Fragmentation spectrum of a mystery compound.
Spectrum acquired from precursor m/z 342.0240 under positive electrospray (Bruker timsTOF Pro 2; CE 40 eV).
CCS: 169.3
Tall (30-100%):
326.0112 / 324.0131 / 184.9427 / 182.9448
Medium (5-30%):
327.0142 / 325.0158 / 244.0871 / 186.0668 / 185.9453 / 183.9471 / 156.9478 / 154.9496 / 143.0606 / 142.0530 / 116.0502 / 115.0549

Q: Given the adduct [M+H]+, what is the neutral mass? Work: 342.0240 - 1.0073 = 341.0167 Da.
Elemental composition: C16H12BrN3O, +1.0 ppm, RDBE 12.
Fragments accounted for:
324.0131 C16H11BrN3+, loss of water (H2O)
244.0871 C16H10N3+, loss of BrH3O
186.0668 C10H8N3O+, loss of C6H5Br
182.9448 C7H4BrO+, loss of C9H9N3
154.9496 C6H4Br+, loss of C10H9N3O
143.0606 C9H7N2+, loss of C7H6BrNO
142.0530 C9H6N2+, loss of C7H7BrNO
Substructure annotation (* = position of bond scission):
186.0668 *C(=O)Nc1ccn(-c2ccccc2)n1
182.9448 *C(=O)c1ccccc1Br
154.9496 *c1ccccc1Br
143.0606 *c1ccn(-c2ccccc2)n1
Record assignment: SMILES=O=C(Nc1ccn(-c2ccccc2)n1)c1ccccc1Br; formula=C16H12BrN3O
